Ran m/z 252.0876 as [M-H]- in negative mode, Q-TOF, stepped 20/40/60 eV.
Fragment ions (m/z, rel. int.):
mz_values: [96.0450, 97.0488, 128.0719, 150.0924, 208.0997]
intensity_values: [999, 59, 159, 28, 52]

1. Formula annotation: C12H15NO5
2. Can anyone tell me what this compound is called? 5-{[(oxan-3-yl)formamido]methyl}furan-2-carboxylic acid
3. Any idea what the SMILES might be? O=C(O)c1ccc(CNC(=O)C2CCCOC2)o1
